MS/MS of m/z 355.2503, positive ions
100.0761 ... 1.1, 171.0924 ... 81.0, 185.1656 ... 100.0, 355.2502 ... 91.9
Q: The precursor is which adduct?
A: [M+H]+
Q: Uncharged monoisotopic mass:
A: 354.2420
Q: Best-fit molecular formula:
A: C21H30N4O
Q: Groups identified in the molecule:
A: tertiary amine, benzene ring, piperidine, morpholine, pyrazole
Q: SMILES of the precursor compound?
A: Cc1cccc(-c2[nH]ncc2CN2CCCC(CN3CCOCC3)C2)c1
Q: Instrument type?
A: Bruker timsTOF Pro 2
Q: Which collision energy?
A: 20 eV
Q: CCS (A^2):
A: 185.2
